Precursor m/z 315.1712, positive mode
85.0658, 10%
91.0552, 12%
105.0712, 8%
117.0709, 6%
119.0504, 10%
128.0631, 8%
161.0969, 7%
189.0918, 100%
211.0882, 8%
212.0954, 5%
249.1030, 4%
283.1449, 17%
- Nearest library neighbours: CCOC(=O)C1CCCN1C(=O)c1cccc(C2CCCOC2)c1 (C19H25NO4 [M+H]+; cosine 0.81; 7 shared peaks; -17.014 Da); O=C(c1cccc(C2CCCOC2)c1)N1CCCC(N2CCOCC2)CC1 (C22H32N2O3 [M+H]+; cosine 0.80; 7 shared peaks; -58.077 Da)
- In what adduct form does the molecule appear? [M+H]+
- Give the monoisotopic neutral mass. 314.1630
- Which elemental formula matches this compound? C18H22N2O3
- Fragment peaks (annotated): 283.1449 C17H19N2O2+; 211.0882 C13H11N2O+; 161.0969 C11H13O+; 128.0631 C10H8+; 119.0504 C8H7O+; 105.0712 C8H9+; 91.0552 C7H7+; 85.0658 C5H9O+
- Annotation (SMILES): COC1(c2noc(-c3cccc(C4CCCOC4)c3)n2)CCC1
- Instrument: Bruker timsTOF Pro 2
- Collision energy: 40 eV
- CCS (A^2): 178.0
